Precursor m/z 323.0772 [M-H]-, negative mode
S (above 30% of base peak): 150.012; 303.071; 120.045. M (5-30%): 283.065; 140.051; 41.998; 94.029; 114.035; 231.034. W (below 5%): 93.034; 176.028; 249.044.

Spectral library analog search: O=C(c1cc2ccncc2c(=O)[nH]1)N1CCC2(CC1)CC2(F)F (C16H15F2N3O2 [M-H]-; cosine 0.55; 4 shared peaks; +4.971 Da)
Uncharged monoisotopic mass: 324.0856
What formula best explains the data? C14H14F2N4OS
Formula, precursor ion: C14H13F2N4OS-
Annotate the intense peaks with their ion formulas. 303.071 C14H12FN4OS-, 150.012 C6H4N3S-, 120.045 C7H6NO-
Indicative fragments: 41.998 = cyanate
Enter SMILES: O=C(NC1CN(c2ncnc3ccsc23)C1)C1CC(F)(F)C1
Which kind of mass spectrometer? Orbitrap ID-X
Which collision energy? NCE 30%
